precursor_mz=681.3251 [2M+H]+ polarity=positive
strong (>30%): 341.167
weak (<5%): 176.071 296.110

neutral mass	340.1587
formula	C20H21FN2O2
instrument	Bruker timsTOF Pro 2
collision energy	40 eV
ccs	248.8
